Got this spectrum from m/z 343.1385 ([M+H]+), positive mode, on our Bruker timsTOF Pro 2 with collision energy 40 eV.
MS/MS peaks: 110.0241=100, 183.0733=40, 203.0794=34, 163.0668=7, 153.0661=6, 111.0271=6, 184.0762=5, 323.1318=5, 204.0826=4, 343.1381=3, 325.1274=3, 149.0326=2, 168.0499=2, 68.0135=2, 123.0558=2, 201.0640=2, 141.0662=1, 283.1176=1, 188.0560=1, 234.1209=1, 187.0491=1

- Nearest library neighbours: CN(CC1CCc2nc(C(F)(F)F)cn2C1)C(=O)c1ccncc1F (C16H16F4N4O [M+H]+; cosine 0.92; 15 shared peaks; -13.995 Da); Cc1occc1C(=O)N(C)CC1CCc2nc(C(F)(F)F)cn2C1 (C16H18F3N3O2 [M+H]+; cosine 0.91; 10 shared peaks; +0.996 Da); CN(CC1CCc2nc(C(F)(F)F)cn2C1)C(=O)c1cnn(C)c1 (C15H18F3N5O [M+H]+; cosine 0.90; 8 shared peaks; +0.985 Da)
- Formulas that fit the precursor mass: C10H23N4O7P (+2.3 ppm), C15H17F3N4O2 (+2.5 ppm), C17H26O3S2 (-3.3 ppm), C15H25F3OS2 (+3.9 ppm), C11H24Cl2N6O2 (-7.5 ppm); 68 CHNOPSFCl formulas within 10 ppm
- Formula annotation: C15H17F3N4O2
- Main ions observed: 203.0794 C9H10F3N2+; 183.0733 C9H9F2N2+; 163.0668 C9H8FN2+; 153.0661 C7H9N2O2+; 110.0241 C5H4NO2+
- Inferred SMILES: c12nc(C(F)(F)F)cn1CC(CN(C)C(=O)c1ncoc1C)CC2
